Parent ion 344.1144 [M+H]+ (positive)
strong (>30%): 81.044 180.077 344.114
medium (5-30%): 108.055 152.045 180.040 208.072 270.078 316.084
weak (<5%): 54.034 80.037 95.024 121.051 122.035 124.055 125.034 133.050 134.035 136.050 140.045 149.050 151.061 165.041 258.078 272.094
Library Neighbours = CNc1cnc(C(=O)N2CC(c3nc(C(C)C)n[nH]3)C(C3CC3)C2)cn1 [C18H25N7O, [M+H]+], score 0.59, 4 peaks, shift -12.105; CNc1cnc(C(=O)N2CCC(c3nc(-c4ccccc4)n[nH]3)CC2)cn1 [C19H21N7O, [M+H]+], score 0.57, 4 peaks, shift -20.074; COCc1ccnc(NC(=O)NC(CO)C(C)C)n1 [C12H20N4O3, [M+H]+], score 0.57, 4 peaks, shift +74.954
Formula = C16H14FN5O3
Fragments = 180.077 C8H10N3O2+; 108.055 C5H6N3+; 81.044 C4H5N2+
Smiles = CCOC(=O)CNc1ncncc1-c1nc(-c2ccccc2F)no1
Instrument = Orbitrap ID-X
Collision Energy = stepped or merged NCE 20/30/60
